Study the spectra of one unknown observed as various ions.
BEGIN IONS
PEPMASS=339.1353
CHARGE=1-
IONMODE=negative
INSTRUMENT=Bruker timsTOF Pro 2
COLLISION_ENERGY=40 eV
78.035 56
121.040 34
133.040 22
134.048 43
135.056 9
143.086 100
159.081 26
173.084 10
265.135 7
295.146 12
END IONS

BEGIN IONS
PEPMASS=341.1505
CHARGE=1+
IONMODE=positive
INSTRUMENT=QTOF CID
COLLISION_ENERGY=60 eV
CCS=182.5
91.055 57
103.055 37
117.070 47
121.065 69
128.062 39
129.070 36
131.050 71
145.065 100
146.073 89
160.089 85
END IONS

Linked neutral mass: 340.1426 from 339.1353 as [M-H]-, 340.1432 from 341.1505 as [M+H]+
Q: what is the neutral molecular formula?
C19H20N2O4
Which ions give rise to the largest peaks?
from the [M+H]+ precursor, 160.089 C11H12O+, 146.073 C10H10O+, 145.065 C10H9O+, 131.050 C9H7O+, 121.065 C8H9O+
Structure, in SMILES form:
c12ccc(OC)cc1CCCC2CNC(=O)c1cccc(C(=O)O)n1
